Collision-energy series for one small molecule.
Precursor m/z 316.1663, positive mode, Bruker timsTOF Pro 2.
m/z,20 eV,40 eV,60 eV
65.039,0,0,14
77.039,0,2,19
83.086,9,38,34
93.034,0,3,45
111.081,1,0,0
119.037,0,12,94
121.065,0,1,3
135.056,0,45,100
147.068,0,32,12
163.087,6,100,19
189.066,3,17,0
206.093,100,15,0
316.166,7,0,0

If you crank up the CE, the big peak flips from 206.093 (C10H12N3O2+) to 135.056 (C7H7N2O+).
Which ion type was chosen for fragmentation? [M+H]+
Top-ranked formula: C17H21N3O3
Best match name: N-[5-(4-ethoxyphenyl)-1,3,4-oxadiazol-2-yl]cyclohexanecarboxamide
Give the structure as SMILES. CCOc1ccc(-c2nnc(NC(=O)C3CCCCC3)o2)cc1
